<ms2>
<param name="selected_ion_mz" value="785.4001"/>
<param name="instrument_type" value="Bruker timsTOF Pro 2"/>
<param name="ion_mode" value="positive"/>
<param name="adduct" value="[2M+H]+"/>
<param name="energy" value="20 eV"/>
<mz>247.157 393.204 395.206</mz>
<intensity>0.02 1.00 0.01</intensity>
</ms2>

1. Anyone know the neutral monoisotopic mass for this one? 392.1961
2. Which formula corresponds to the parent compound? C21H24N6O2
3. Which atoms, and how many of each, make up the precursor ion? C42H49N12O4+
4. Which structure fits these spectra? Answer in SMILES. O=C(c1[nH]nc2c1CCCC2)N1CCN(Cc2nc(-c3ccccc3)no2)CC1
